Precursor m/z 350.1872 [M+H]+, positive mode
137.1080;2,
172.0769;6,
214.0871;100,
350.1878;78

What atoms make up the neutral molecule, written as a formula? C21H23N3O2. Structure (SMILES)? Cc1nc(CCC(=O)N(c2cccnc2)C(C)C)oc1-c1ccccc1. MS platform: Bruker timsTOF Pro 2. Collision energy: 20 eV. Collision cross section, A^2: 191.9.
